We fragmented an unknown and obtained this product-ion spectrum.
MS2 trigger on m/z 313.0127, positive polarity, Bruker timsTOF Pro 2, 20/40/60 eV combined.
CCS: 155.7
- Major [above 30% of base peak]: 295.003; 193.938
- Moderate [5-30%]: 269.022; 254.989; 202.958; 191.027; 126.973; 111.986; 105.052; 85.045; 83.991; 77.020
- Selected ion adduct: [M+H]+
- Elemental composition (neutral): C9H10F2N2O4S2
- Please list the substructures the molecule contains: carboxylic acid; sulfonamide; thiazole
- Putative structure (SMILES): O=C(O)c1ncsc1S(=O)(=O)NCCC1CC1(F)F
